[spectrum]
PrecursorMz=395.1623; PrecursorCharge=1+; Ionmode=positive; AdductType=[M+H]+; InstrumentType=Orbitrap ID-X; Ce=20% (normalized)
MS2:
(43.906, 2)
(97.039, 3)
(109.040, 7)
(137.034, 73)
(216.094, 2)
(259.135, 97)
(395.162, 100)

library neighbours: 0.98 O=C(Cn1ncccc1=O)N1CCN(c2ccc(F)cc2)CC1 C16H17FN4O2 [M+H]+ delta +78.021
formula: C20H19FN6O2
groups: amide, benzene ring, piperazine, pyrimidine, aryl fluoride
smiles: O=C(Cn1ncccc1=O)N1CCN(c2ncnc(-c3ccccc3)c2F)CC1
